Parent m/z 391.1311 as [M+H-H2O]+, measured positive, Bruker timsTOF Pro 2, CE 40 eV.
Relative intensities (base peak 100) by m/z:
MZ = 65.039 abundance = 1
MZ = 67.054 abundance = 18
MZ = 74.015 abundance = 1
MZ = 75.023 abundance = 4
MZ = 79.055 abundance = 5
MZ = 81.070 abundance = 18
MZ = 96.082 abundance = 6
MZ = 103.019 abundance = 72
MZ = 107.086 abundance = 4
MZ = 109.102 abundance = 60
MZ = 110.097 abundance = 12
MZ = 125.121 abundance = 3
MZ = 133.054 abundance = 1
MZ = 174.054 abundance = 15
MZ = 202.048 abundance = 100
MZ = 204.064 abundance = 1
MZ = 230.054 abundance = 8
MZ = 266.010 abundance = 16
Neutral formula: C17H23F3N2O4S
What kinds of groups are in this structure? amide, alcohol, sulfonamide, benzene ring, trifluoromethyl
Give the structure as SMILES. CC(C)C(O)C1(CNS(=O)(=O)c2ccc(C(=O)NCC(F)(F)F)cc2)CC1
